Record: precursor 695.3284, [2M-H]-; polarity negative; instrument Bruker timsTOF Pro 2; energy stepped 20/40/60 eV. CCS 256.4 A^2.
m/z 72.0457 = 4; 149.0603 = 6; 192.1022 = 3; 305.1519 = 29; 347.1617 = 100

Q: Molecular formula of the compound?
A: C18H24N2O5
Q: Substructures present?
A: carboxylic acid, amide, benzene ring, morpholine
Q: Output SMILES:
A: CCc1ccccc1C(=O)N1CCOC(CN(CC(=O)O)C(C)=O)C1
